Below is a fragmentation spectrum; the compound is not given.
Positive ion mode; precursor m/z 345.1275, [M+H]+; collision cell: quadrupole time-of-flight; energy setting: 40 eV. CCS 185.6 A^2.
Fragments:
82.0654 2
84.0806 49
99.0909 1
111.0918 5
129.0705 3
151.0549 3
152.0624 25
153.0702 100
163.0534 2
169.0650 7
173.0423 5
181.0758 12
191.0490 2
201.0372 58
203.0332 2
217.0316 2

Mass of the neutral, [M+H]+ basis: 345.1275 - 1.0073 = 344.1202 Da
Of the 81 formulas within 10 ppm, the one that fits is C18H20N2O3S (+2.2 ppm, RDBE 10).
Peak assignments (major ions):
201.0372 C12H9OS+, loss of C6H12N2O2
173.0423 C11H9S+, loss of C7H12N2O3
153.0702 C12H9+, loss of C6H12N2O3S
152.0624 C12H8+, loss of C6H13N2O3S
151.0549 C12H7+, loss of C6H14N2O3S
111.0918 C6H11N2+, loss of C12H10O3S
84.0806 C5H10N+, loss of C13H11NO3S
Substructures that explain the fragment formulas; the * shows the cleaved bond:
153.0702 *c1ccc(-c2ccccc2)cc1
152.0624 *c1ccc(-c2ccccc2)cc1
151.0549 *c1ccc(-c2ccccc2)cc1
Everything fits N-(2-oxoazepan-3-yl)-[1,1'-biphenyl]-4-sulfonamide, C18H20N2O3S, SMILES O=C1NCCCCC1NS(=O)(=O)c1ccc(-c2ccccc2)cc1.
